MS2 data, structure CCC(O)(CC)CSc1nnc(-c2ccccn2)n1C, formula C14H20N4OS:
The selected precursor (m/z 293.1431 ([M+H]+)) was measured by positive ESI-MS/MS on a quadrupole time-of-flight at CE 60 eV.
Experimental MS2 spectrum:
high (above 30% of base peak): m/z 193.055 [C8H9N4S+], 134.072, 119.061, 118.053, 105.046, 78.035 [C5H4N+]
mid (5-30%): m/z 178.032, 150.025, 132.069, 124.022, 123.015, 120.060, 104.038, 93.058, 92.050, 89.018, 80.050 [C5H6N+], 74.007
low (below 5%): m/z 122.006, 106.066
